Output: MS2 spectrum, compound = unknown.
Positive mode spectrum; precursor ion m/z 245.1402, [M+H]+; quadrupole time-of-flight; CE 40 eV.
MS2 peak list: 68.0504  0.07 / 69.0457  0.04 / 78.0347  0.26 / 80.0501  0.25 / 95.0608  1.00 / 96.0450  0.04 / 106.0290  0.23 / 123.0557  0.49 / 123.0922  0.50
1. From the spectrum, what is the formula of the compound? C13H16N4O
2. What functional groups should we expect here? amide, pyridine, pyrazole
3. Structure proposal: CCn1cc(C(C)NC(=O)c2cccnc2)cn1
4. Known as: N-[1-(1-ethyl-1H-pyrazol-4-yl)ethyl]pyridine-3-carboxamide
